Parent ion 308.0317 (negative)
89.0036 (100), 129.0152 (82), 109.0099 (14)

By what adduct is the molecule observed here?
[M-H]-
What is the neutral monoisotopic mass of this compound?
309.0384
Candidate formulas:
C13H9F2N3O2S (+2.0 ppm), C10H8ClF4N5 (-4.7 ppm), C13H6F3N3O3 (+9.2 ppm); 68 CHNOPSFCl formulas within 10 ppm
Proposed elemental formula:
C13H9F2N3O2S
Determine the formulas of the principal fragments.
109.0099 C6H2FO-, 89.0036 C6HO-
Identity:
2,4-difluoro-6-hydroxy-N-({imidazo[2,1-b][1,3]thiazol-6-yl}methyl)benzamide
Structural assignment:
O=C(NCc1cn2ccsc2n1)c1c(O)cc(F)cc1F
Instrument:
Bruker timsTOF Pro 2
Collision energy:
60 eV
